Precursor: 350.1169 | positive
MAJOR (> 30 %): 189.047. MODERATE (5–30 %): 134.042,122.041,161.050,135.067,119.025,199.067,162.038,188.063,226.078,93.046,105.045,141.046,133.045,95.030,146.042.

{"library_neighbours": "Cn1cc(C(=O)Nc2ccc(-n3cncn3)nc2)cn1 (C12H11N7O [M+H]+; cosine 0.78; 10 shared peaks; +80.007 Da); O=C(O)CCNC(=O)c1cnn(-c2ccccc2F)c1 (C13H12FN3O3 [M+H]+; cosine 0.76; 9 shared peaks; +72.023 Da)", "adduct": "[M+H]+", "neutral_mass": "349.1087", "formula": "C17H12FN7O", "name": "1-(2-fluorophenyl)-N-[6-(1H-1,2,4-triazol-1-yl)pyridin-3-yl]-1H-pyrazole-4-carboxamide", "smiles": "O=C(Nc1ccc(-n2cncn2)nc1)c1cnn(-c2ccccc2F)c1", "instrument": "Bruker timsTOF Pro 2", "collision_energy": "60 eV", "ccs": "194.0"}
